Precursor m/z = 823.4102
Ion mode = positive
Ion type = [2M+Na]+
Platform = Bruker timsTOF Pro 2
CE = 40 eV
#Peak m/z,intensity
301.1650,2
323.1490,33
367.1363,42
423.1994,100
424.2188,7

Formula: C21H28N4O4
